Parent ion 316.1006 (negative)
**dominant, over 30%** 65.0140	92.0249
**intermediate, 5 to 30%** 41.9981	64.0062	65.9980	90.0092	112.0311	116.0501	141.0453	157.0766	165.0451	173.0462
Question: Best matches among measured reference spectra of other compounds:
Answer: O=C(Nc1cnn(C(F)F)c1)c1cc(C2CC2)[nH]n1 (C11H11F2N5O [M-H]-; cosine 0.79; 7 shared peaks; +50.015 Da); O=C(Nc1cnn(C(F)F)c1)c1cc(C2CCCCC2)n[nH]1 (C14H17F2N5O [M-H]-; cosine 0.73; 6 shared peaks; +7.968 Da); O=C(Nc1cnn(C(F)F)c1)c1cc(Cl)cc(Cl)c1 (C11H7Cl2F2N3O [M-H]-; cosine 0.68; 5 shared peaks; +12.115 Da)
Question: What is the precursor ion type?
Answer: [M-H]-
Question: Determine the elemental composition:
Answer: C15H13F2N5O
Question: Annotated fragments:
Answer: 92.0249 C4H2N3-; 65.0140 C3HN2-; 64.0062 C3N2-
Question: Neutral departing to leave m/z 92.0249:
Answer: C11H10F2N2O
Question: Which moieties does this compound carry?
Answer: amide; benzene ring; pyrazole
Question: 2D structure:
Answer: Cc1nn(-c2ccccc2)cc1C(=O)Nc1cnn(C(F)F)c1
Question: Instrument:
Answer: Orbitrap ID-X
Question: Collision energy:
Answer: 60% (normalized)
